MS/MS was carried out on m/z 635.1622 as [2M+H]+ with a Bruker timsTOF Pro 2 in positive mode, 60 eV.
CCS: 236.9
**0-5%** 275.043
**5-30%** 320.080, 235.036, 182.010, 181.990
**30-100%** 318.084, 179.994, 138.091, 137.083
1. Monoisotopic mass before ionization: 317.0769
2. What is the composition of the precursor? C28H31N10S4+
3. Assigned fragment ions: 318.084 C14H16N5S2+; 179.994 C8H6NS2+; 138.091 C6H10N4+
4. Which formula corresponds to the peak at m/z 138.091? C6H10N4+
5. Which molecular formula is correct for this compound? C14H15N5S2
6. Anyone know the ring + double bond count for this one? 10
7. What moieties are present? tertiary amine, thiophene, thiazole
8. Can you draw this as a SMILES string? Cc1nnc2n1CCN(Cc1csc(-c3ccsc3)n1)C2
